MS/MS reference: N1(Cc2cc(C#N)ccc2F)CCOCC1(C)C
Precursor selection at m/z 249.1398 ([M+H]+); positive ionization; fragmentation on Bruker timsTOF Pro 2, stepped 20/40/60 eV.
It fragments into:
"peak_mz","Relative intensity"
"249.140","17"
"177.083","61"
"148.056","2"
"134.040","100"
"108.027","5"
"107.029","29"
